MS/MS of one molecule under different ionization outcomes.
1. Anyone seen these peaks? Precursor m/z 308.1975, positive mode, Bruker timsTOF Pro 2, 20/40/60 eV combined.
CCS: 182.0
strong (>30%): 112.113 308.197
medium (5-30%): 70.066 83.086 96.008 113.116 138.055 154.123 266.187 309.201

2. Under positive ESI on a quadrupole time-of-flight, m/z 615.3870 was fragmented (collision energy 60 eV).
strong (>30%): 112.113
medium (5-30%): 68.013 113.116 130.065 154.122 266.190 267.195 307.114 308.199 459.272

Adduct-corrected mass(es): 307.1902 from 308.1975 as [M+H]+; 307.1899 from 615.3870 as [2M+H]+.
1. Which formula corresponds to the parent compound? C16H25N3O3
2. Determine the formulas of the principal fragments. from the [2M+H]+ precursor, 154.122 C9H16NO+; 112.113 C7H14N+; 68.013 C3H2NO+
3. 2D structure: CC(=O)N1CCC(NC(=O)c2conc2C(C)C)C(C)(C)C1
4. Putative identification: N-(1-acetyl-3,3-dimethylpiperidin-4-yl)-3-(propan-2-yl)-1,2-oxazole-4-carboxamide
